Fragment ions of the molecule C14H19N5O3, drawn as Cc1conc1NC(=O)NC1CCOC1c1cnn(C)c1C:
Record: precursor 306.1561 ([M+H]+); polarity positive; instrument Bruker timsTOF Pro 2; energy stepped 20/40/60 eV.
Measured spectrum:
# s [> 30 %]
109.076, 182.129, 190.098, 208.109, 210.088
# m [5–30 %]
97.076, 99.056, 125.035, 137.071, 152.119, 164.119, 165.102
Ion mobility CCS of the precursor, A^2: 172.9
